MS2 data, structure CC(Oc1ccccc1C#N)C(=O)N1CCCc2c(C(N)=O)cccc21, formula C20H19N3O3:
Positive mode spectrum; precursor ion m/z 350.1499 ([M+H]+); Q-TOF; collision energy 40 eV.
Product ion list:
130.066 (9), 131.074 (20), 132.081 (100), 134.097 (13), 146.060 (35), 158.097 (25), 159.069 (15), 159.104 (31), 160.076 (27), 172.077 (16), 176.095 (9), 186.092 (28), 187.100 (37), 188.107 (36), 214.086 (9), 231.113 (21)
CCS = 177.1
